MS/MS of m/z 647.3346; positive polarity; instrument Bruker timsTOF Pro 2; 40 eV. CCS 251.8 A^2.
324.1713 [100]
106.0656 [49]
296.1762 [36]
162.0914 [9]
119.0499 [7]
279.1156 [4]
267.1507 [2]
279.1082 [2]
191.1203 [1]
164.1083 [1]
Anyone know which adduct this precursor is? [2M+H]+
Formula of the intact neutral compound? C19H21N3O2
Structure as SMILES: CN(C)C(=O)c1cccc(CN2CC(=O)Nc3ccccc3C2)c1
